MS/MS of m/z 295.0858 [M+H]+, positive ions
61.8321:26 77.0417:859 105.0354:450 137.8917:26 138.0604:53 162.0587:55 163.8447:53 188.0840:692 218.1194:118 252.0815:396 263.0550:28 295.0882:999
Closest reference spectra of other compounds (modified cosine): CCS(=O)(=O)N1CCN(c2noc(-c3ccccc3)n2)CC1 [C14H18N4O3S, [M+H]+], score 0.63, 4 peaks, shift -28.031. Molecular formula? C12H14N4O3S. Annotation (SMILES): O=S1(=O)CCN(c2noc(-c3ccccc3)n2)CCN1. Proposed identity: 5-(5-phenyl-1,2,4-oxadiazol-3-yl)-1lambda6,2,5-thiadiazepane-1,1-dione. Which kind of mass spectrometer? Bruker timsTOF Pro 2. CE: 20/40/60 eV combined. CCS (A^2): 230.9.
